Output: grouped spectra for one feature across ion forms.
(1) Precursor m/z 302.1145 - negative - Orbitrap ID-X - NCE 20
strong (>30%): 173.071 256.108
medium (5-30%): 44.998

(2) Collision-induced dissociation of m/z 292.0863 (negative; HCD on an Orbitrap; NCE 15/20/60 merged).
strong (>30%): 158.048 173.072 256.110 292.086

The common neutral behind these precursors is 257.1163 from 302.1145 as [M+HCOO]-, 257.1169 from 292.0863 as [M+Cl]-.
Determine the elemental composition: C14H15N3O2. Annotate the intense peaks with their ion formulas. from the [M+HCOO]- precursor, 256.108 C14H14N3O2-, 173.071 C10H9N2O-. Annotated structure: N(C(=O)NC1CC1)c1ccc2ccc(=O)n(C)c2c1.
